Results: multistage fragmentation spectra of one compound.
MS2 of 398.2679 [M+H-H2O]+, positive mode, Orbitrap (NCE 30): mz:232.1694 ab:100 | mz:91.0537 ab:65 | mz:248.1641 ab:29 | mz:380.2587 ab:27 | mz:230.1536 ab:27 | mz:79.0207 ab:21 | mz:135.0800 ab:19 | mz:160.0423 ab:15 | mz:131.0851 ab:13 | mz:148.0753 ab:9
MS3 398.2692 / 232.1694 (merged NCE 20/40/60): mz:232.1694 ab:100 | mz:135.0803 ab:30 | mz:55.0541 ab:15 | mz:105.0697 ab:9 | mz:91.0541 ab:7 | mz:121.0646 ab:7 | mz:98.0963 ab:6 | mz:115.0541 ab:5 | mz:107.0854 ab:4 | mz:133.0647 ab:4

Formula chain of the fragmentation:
C25H36NO3+, minus C10H14O2 gives C15H22NO+
- Neutral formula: C25H37NO4
- Tentative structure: OCc1cc(C(O)CNCCCCCCOCCCCc2ccccc2)ccc1O
- Record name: salmeterol
